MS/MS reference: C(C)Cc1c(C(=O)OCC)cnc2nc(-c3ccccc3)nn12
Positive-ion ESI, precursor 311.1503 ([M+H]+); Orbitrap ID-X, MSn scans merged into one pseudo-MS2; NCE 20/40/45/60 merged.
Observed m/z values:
high: [283.119 / 311.150]
mid: [129.045 / 210.090 / 247.098 / 265.108]
low: [95.049 / 209.082]
